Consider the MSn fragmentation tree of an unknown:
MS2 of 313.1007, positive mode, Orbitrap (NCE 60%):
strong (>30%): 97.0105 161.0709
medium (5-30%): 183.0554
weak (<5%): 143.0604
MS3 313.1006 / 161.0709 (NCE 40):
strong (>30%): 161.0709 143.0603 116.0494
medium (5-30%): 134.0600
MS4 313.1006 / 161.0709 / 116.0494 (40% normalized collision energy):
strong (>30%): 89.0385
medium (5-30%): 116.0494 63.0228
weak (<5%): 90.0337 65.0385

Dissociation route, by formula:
C17H17N2O2S+, minus C8H8OS gives C9H9N2O+, minus CH3NO gives C8H6N+
Precursor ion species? [M+H]+
Give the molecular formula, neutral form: C17H16N2O2S
Structure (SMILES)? CCOc1ccc2cccc(NC(=O)Cc3cccs3)c2n1
Exam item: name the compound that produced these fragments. N-(2-ethoxyquinolin-8-yl)-2-(thiophen-2-yl)acetamide
